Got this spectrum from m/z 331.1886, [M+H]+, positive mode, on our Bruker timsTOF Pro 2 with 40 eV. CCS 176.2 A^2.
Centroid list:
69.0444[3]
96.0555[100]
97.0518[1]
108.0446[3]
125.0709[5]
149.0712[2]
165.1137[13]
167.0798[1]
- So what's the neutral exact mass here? 330.1804
- Can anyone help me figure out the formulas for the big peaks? 165.1137 C8H13N4+; 125.0709 C6H9N2O+; 96.0555 C4H6N3+
- Formula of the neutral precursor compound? C16H22N6O2
- RDBE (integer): 9
- Give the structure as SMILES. CC(=O)NCc1cc(OC2CCN(Cc3cnn(C)n3)C2)ccn1
